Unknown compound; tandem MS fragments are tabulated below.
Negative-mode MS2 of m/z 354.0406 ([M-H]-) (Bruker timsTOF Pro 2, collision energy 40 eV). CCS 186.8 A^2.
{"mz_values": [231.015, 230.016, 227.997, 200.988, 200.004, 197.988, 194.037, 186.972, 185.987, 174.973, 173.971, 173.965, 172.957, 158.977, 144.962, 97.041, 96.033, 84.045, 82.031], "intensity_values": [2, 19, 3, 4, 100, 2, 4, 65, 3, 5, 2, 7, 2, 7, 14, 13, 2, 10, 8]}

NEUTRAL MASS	355.0490
PRECURSOR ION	C15H14Cl2N3O3-
FRAGMENTS	230.016 C10H10Cl2NO-, 200.004 C9H8Cl2N-, 186.972 C8H5Cl2O-
FORMULA	C15H15Cl2N3O3
RDBE	9
GROUPS	urea, benzene ring, morpholine, aryl chloride
SMILES	Cc1cc(NC(=O)N2CCOC(c3ccc(Cl)c(Cl)c3)C2)no1
